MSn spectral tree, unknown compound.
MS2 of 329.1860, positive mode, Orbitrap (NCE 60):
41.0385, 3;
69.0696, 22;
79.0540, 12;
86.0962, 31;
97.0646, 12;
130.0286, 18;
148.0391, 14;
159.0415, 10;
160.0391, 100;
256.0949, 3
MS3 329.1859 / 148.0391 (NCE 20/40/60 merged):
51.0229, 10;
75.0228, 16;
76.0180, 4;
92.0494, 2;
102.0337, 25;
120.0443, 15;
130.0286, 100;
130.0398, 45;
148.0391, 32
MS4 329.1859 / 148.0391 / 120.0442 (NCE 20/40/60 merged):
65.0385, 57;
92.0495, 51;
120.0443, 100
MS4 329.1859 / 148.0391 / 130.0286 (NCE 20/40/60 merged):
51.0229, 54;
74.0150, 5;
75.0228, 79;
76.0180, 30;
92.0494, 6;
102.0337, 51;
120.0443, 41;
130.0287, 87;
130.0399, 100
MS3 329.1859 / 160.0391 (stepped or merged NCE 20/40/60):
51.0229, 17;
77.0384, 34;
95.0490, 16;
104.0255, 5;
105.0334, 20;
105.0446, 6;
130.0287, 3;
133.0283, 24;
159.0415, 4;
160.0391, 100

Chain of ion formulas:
C19H25N2O3+, minus C11H19NO gives C8H6NO2+, minus CO gives C7H6NO+
C19H25N2O3+, minus C11H19NO gives C8H6NO2+, minus H2O gives C8H4NO+
C19H25N2O3+, minus C10H19NO gives C9H6NO2+
ADDUCT: [M+H]+
FORMULA: C19H24N2O3
SMILES: c1cccc2c1C(=O)N(CCCCCC(=O)NC1CCCC1)C2=O
